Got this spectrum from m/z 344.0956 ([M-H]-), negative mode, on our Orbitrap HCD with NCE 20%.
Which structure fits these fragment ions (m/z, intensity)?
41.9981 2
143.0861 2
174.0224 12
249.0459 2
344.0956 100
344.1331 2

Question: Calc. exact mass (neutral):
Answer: 345.1035
Question: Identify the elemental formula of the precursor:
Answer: C18H18NO4S-
Question: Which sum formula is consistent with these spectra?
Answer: C18H19NO4S
Question: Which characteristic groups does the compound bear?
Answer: amide, sulfonamide, benzene ring, furan
Question: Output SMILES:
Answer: Cc1cc(S(=O)(=O)NC(=O)C2CC23CCc2ccccc23)c(C)o1
